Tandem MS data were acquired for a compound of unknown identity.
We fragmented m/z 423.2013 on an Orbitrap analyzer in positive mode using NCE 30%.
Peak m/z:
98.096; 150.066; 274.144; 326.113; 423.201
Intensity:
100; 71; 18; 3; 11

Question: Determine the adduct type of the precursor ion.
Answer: [M+H]+
Question: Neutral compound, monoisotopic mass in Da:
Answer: 422.1954
Question: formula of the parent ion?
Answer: C23H27N4O4+
Question: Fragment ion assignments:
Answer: 274.144 C16H20NO3+, 150.066 C7H8N3O+, 98.096 C6H12N+
Question: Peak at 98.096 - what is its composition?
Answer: C6H12N+
Question: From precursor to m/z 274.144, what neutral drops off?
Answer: C7H7N3O
Question: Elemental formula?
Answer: C23H26N4O4
Question: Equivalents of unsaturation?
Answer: 13
Question: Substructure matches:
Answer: amide; benzene ring; piperidine; imidazole
Question: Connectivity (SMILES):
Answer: Cc1cn2nc(OCC3CCN(C(=O)CC4COc5ccccc5O4)CC3)ccc2n1
